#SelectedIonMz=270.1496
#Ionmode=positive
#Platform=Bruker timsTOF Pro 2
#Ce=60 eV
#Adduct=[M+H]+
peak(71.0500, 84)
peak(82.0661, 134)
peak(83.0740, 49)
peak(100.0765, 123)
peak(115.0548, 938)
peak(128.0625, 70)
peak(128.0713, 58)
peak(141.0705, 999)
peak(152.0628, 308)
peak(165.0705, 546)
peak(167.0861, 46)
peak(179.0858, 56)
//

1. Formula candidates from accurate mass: C10H19N7S (+0.2 ppm), C17H19NO2 (+2.8 ppm), C7H17F2N7O2 (+4.3 ppm), C14H23NO2S (-9.8 ppm); 16 CHNOPSFCl formulas within 10 ppm
2. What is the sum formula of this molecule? C17H19NO2
3. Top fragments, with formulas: 165.0705 C13H9+, 152.0628 C12H8+, 141.0705 C11H9+
4. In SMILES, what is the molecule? O=C(O)CN1CCCC1Cc1ccc2ccccc2c1
